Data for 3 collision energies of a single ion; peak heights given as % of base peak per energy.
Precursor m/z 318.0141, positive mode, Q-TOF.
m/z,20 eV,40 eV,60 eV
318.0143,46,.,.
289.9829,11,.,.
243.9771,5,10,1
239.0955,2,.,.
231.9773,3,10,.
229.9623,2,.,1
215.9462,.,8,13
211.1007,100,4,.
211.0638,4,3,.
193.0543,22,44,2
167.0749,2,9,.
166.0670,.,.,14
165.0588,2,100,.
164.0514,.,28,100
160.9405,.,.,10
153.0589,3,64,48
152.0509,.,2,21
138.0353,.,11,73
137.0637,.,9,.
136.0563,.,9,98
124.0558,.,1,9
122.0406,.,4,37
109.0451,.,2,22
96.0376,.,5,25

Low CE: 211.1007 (C11H14FNO2+) most intense. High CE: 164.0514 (C9H7FNO+) most intense.
1. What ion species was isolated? [M+H]+
2. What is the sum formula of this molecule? C12H13BrFNO3
3. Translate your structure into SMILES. CCOCC(=O)N1CCOc2cc(F)c(Br)cc21
4. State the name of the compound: 1-(6-bromo-7-fluoro-3,4-dihydro-2H-1,4-benzoxazin-4-yl)-2-ethoxyethan-1-one
